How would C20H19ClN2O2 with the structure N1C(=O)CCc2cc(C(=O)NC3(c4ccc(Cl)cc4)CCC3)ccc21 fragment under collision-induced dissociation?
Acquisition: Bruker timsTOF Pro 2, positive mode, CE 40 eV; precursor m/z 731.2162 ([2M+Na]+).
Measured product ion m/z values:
big peaks (30-100%): 165.0462,191.0823
mid-size peaks (5-30%): 91.0550
